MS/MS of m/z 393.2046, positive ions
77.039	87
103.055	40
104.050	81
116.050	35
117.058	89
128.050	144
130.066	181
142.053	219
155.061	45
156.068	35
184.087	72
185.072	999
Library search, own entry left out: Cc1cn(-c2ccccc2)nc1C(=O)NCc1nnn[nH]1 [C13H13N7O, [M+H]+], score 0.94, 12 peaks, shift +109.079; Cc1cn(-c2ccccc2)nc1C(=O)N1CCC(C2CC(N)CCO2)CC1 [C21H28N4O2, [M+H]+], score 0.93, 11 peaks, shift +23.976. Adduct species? [M+H]+. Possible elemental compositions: C18H25FN6O3 (+0.3 ppm), C21H24N6O2 (+3.2 ppm), C16H24F4N6O (+6.5 ppm), C29H25F (+8.4 ppm); 87 CHNOPSFCl formulas within 10 ppm. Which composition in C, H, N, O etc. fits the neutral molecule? C21H24N6O2. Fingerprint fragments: 77.039 = phenyl. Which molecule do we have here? 4-methoxy-6-methyl-2-[4-(4-methyl-1-phenyl-1H-pyrazole-3-carbonyl)piperazin-1-yl]pyrimidine. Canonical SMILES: n1(-c2ccccc2)cc(C)c(C(=O)N2CCN(c3nc(C)cc(OC)n3)CC2)n1. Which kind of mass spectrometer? Bruker timsTOF Pro 2. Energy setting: 60 eV. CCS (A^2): 188.6.
